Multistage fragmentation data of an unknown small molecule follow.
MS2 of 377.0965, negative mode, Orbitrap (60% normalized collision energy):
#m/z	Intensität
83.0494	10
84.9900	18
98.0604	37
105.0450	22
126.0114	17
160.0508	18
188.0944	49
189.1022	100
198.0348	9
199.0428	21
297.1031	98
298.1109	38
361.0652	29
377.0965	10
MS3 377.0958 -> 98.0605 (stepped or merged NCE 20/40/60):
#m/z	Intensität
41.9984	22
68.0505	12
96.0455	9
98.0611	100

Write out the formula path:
C18H18FN2O4S- -(C13H10FNO3S)-> C5H8NO-
1. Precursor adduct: [M-H]-
2. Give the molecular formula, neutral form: C18H19FN2O4S
3. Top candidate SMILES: COc1ccc(F)cc1S(=O)(=O)Nc1ccc(N2CCCCC2=O)cc1
